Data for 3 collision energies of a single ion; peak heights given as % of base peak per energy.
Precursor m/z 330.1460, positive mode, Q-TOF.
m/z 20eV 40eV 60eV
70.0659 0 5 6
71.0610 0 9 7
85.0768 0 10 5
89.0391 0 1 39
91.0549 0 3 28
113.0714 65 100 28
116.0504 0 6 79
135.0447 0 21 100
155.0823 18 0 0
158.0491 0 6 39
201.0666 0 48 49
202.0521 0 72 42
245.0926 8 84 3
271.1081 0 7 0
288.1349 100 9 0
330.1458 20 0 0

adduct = [M+H]+
fragments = 288.1349 C15H18N3O3+; 245.0926 C13H13N2O3+; 202.0521 C11H8NO3+; 201.0666 C11H9N2O2+; 158.0491 C9H6N2O+; 155.0823 C7H11N2O2+; 116.0504 C8H6N+; 113.0714 C5H9N2O+
formula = C17H19N3O4
smiles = C(C)(=O)N1CCN(C(=O)c2cc(-c3ccccc3OC)on2)CC1
